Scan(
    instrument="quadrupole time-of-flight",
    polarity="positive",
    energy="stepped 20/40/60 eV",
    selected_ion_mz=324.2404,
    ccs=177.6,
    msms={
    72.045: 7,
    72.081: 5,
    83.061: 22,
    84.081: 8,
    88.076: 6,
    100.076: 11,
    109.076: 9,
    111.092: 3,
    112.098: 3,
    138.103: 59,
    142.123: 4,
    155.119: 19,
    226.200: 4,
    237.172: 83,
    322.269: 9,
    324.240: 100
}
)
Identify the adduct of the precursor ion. [M+H]+. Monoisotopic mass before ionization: 323.2321. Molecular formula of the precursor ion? C16H30N5O2+. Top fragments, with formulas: 237.172 C12H21N4O+, 155.119 C8H15N2O+, 138.103 C7H12N3+, 100.076 C5H10NO+, 83.061 C4H7N2+. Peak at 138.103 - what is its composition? C7H12N3+. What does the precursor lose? C4H9NO (morpholine) to 237.172. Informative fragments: 100.076 = methylene-morpholinium. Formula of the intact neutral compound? C16H29N5O2. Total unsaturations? 5. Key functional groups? amide; secondary amine; tertiary amine; morpholine; pyrazole. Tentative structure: Cc1cnn(CCNCC(=O)NCC(C)(C)N2CCOCC2)c1.
